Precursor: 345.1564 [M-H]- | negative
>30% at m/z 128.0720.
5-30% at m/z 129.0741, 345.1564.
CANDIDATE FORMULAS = C13H27FO9 (-0.7 ppm), C17H22N4O4 (-1.2 ppm), C14H28F2O5S (+3.2 ppm), C18H18N8 (-5.1 ppm), C11H28FN4O3PS (+9.5 ppm); 55 CHNOPSFCl formulas within 10 ppm
FORMULA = C17H22N4O4
PRECURSOR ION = C17H21N4O4-
GROUPS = carboxylic acid; methoxy; urea; benzene ring; piperidine; imidazole
SMILES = COc1ccc2c(c1)nc(CNC(=O)N1CCCC(C(=O)O)C1)n2C
NAME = 1-{[(5-methoxy-1-methyl-1H-1,3-benzodiazol-2-yl)methyl]carbamoyl}piperidine-3-carboxylic acid
INSTRUMENT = Bruker timsTOF Pro 2
COLLISION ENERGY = 20 eV
CCS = 197.6
